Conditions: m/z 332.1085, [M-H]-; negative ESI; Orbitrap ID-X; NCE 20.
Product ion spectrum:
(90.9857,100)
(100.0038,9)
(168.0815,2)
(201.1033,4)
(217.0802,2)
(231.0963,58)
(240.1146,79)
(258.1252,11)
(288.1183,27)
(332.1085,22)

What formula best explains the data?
C16H19N3O3S
What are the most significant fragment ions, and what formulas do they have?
288.1183 C15H18N3OS-; 231.0963 C13H15N2S-; 100.0038 C3H2NO3-
Degrees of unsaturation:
9
In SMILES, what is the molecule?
C(C)C1CCc2nc(SCC(=O)NCC(=O)O)c(C#N)cc2C1
